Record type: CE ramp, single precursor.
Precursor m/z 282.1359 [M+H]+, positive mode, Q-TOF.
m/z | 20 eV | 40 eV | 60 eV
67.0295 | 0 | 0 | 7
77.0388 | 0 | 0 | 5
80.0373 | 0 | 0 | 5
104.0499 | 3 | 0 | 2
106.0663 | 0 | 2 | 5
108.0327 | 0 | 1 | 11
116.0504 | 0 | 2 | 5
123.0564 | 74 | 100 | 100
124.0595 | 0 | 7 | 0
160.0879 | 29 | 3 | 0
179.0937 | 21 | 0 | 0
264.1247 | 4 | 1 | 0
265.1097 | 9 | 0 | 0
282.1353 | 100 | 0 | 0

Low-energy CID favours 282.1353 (C15H16N5O+), whereas high-energy CID favours 123.0564 (C6H7N2O+).
Major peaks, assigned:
160.0879 C9H10N3+, 123.0564 C6H7N2O+
Elemental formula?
C15H15N5O
Top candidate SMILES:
CCc1cc(C(=O)Nc2cnn(-c3ccccc3)c2)[nH]n1
Compound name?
3-ethyl-N-(1-phenyl-1H-pyrazol-4-yl)-1H-pyrazole-5-carboxamide
